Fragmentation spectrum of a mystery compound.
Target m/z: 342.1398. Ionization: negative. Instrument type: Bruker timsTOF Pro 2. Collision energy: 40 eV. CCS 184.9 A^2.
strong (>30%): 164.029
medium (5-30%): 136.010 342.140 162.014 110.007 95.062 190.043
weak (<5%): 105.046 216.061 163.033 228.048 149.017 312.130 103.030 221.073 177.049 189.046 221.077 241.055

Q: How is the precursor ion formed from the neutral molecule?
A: [M-H]-
Q: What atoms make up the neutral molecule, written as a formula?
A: C17H21N5OS
Q: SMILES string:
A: CCn1cc(C2OCCCC2Nc2ncnc3sc(C)cc23)cn1
Q: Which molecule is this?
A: N-[(2R,3S)-2-(1-ethyl-1H-pyrazol-4-yl)oxan-3-yl]-6-methylthieno[2,3-d]pyrimidin-4-amine
